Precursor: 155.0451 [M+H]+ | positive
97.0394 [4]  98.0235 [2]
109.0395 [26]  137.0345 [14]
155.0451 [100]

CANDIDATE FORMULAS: C6H6N2O3 (-0.1 ppm), C4H8F2N2S (+1.3 ppm)
FORMULA: C6H6N2O3
PRECURSOR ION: C6H7N2O3+
FRAGMENTS: 137.0345 C6H5N2O2+; 109.0395 C5H5N2O+; 97.0394 C4H5N2O+
RDBE: 5
SMILES: O=C(O)Cn1cccnc1=O
INSTRUMENT: Orbitrap ID-X
COLLISION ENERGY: 15% (normalized)
